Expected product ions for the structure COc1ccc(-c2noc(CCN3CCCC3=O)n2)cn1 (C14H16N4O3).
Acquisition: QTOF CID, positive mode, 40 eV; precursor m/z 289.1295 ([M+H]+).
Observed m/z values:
**LARGE (30-100%)** 98.061 [C5H8NO+]; 150.067 [C7H8N3O+]; 151.052; 204.078 [C10H10N3O2+]
**MEDIUM (5-30%)** 86.060 [C4H8NO+]; 135.047; 172.051 [C9H6N3O+]; 189.054
